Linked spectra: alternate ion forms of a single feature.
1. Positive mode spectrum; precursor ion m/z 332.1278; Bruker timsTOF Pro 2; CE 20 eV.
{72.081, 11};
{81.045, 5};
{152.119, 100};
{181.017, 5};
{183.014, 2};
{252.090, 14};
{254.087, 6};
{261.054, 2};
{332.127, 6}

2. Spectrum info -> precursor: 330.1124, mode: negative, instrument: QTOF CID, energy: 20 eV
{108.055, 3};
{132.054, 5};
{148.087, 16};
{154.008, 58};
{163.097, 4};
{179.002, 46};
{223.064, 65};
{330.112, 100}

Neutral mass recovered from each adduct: 331.1205 from 332.1278 as [M+H]+, 331.1197 from 330.1124 as [M-H]-.
1. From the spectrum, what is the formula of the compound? C16H18ClN5O
2. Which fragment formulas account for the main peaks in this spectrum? from the [M-H]- precursor, 132.054 C7H6N3-, 108.055 C5H6N3-
3. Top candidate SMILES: CC(C)N(Cc1c[nH]cn1)Cc1nnc(-c2ccccc2Cl)o1
4. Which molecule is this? {[5-(2-chlorophenyl)-1,3,4-oxadiazol-2-yl]methyl}[(1H-imidazol-4-yl)methyl](propan-2-yl)amine
